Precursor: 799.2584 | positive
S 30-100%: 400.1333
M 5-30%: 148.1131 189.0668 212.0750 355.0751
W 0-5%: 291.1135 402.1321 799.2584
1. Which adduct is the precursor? [2M+H]+
2. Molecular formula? C20H21N3O4S
3. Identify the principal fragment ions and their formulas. 212.0750 C10H14NO2S+; 189.0668 C10H9N2O2+
4. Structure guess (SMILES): c12ccccc1c(C(=O)NC(C)c1ccc(S(=O)(=O)N(C)C)cc1)cc(O)n2
5. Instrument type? Bruker timsTOF Pro 2
6. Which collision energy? stepped 20/40/60 eV
7. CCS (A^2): 281.5
